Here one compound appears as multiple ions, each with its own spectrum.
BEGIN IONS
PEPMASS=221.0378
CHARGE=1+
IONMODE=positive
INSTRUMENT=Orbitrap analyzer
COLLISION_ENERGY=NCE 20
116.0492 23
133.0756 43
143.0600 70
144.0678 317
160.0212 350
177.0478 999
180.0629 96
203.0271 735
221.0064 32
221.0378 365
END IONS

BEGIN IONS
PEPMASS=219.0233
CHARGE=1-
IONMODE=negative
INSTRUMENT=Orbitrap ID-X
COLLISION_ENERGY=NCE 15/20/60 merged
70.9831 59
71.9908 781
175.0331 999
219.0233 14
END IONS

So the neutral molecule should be 220.0305 from 221.0378 as [M+H]+; 220.0306 from 219.0233 as [M-H]-.
FORMULA: C10H8N2O2S
FRAGMENTS: from the [M-H]- precursor, 175.0331 C9H7N2S-
SMILES: Nc1c(-c2ccccc2)nsc1C(=O)O
